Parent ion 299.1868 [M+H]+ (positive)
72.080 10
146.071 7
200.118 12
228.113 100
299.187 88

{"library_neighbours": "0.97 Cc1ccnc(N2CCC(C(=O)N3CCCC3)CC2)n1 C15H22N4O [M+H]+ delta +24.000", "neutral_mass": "298.1794", "candidate_formulas": "C9H24ClFN8 (-0.4 ppm), C17H22N4O (+0.5 ppm), C13H27FO6 (+1.2 ppm), C9H26N6O3S (+2.7 ppm), C12H22F4N4 (+4.9 ppm); 7 CHNOPSFCl formulas within 5 ppm", "formula": "C17H22N4O", "smiles": "Cc1ccc(C#N)c(N2CCC(C(=O)N3CCCC3)CC2)n1", "instrument": "Orbitrap ID-X", "collision_energy": "NCE 20%"}
